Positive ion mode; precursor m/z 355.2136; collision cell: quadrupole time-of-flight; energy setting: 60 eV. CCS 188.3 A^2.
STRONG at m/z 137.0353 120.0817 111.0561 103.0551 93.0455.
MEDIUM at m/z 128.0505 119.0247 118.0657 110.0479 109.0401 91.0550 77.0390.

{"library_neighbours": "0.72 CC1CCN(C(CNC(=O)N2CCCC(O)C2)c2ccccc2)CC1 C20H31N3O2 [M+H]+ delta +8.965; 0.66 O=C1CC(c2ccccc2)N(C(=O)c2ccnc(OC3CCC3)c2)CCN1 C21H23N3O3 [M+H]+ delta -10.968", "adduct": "[M+H]+", "formula": "C20H26N4O2", "fragments": "120.0817 C8H10N+, 111.0561 C5H7N2O+, 103.0551 C8H7+", "smiles": "N(CC(c1ccccc1)N1CCCC1)C(=O)Nc1cccnc1OCC"}
